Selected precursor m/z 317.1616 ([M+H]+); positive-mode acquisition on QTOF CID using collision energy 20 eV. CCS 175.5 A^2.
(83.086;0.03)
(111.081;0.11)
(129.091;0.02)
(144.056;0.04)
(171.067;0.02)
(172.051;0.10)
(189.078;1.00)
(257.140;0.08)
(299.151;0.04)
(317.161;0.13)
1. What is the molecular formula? C16H20N4O3
2. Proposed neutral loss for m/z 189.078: C7H12O2
3. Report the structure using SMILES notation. CC(C)C(C)(CC(=O)O)NC(=O)c1cc(-n2cccn2)ccn1
